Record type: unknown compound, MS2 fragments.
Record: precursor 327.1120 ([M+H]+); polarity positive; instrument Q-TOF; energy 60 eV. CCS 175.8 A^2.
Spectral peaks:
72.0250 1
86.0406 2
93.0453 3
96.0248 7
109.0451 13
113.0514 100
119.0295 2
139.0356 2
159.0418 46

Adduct [M+H]+ -> M = 327.1120 - 1.0073 = 326.1047 Da
Mass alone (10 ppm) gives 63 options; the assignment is C16H14F4N2O, error +1.5 ppm, RDBE 9.
MS2 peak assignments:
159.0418 C8H6F3+, loss of C8H9FN2O
113.0514 C5H6FN2+, loss of C11H9F3O
109.0451 C7H6F+, loss of C9H9F3N2O
96.0248 C5H3FN+, loss of C11H12F3NO
The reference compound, CCC(C(=O)Nc1ccncc1F)c1cccc(C(F)(F)F)c1, has the formula C16H14F4N2O.
No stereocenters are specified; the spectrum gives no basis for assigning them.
